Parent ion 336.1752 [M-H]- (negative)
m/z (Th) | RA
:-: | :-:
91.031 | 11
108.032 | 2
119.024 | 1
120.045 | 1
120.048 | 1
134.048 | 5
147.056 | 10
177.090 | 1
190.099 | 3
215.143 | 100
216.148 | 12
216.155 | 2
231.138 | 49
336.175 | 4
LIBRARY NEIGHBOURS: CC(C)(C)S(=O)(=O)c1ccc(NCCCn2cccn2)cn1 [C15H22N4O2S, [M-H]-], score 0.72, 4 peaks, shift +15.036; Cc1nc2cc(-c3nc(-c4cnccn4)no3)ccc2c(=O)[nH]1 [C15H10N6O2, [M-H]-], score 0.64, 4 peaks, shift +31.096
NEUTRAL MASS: 337.1824
CANDIDATE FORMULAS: C17H27N3O2S (+0.2 ppm), C14H28FN3O3S (-3.2 ppm), C17H24FN3O3 (+6.8 ppm), C13H27N3O7 (-7.2 ppm); 29 CHNOPSFCl formulas within 10 ppm
FORMULA: C17H27N3O2S
FRAGMENTS: 91.031 C5H3N2-
SMILES: C=CCN1CCC(Nc2ccc(S(=O)(=O)C(C)(C)C)nc2)CC1
NAME: 6-(2-methylpropane-2-sulfonyl)-N-[1-(prop-2-en-1-yl)piperidin-4-yl]pyridin-3-amine
INSTRUMENT: Bruker timsTOF Pro 2
COLLISION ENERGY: 40 eV
CCS: 190.2
